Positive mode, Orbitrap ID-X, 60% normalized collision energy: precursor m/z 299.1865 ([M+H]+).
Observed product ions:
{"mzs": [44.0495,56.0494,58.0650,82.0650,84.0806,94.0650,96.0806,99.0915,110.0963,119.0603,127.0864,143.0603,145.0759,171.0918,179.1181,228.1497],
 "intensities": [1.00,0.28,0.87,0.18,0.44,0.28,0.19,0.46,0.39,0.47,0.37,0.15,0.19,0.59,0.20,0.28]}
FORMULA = C17H22N4O
GROUPS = lactam; tertiary amine; pyridine; piperidine
SMILES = CN1CCC(N2CCC(c3c[nH]c4ncccc34)CC2)C1=O
